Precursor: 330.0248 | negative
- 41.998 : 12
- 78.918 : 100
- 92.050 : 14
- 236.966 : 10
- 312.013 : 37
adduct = [M-H]-
formula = C15H14BrN3O
fragments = 312.013 C15H11BrN3-, 236.966 C9H6BrN2O-, 41.998 CNO-
neutral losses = H2O (water) to 312.013
smiles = c1(C)ccc(C(=O)NN=C(C)c2ccc(Br)cc2)cn1
instrument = Orbitrap ID-X
collision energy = 45% (normalized)
